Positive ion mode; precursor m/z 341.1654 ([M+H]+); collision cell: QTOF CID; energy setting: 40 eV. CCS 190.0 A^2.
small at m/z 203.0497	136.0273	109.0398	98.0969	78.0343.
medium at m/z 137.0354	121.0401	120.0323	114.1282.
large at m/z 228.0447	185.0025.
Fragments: 228.0447 C8H10N3O3S+; 185.0025 C6H5N2O3S+; 121.0401 C6H5N2O+; 120.0323 C6H4N2O+; 114.1282 C7H16N+; 78.0343 C5H4N+
Formula: C15H24N4O3S
Groups: sulfonamide; urea; pyridine
Smiles: O=C(Nc1ccc(S(=O)(=O)N(C)C)cn1)N1CC(C(C)(C)C)C1
Name: 3-tert-butyl-N-[5-(dimethylsulfamoyl)pyridin-2-yl]azetidine-1-carboxamide
